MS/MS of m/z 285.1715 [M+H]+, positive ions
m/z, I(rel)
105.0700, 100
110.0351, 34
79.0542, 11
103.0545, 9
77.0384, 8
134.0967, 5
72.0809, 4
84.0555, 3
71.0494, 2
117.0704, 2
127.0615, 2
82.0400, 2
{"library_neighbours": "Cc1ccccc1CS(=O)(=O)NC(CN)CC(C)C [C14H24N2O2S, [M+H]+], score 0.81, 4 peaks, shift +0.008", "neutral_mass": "284.1637", "formula": "C16H20N4O", "precursor_ion": "C16H21N4O+", "fragments": "110.0351 C4H4N3O+; 105.0700 C8H9+; 79.0542 C6H7+", "diagnostic_ions": "77.0384 = phenyl", "rdbe": "9", "groups": "urea, benzene ring, pyrazole", "name": "1-(cyclopropylmethyl)-1-(1-phenylethyl)-3-(1H-pyrazol-4-yl)urea", "smiles": "CC(c1ccccc1)N(CC1CC1)C(=O)Nc1cn[nH]c1", "instrument": "Bruker timsTOF Pro 2", "collision_energy": "40 eV", "ccs": "167.5"}
